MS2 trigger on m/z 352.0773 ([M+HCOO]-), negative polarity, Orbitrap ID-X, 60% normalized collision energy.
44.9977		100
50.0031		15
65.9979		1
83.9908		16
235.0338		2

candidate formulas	C14H14FN3O2S (+0.1 ppm), C8H13F4N3O5 (-0.1 ppm), C9H17F4N3S2 (-2.9 ppm), C11H12F3N3O4 (+3.6 ppm); 25 CHNOPSFCl formulas within 5 ppm
formula	C14H14FN3O2S
fragments	83.9908 C3H2NS-
smiles	CCNC(=O)c1nc(C(=O)NCc2ccccc2F)cs1
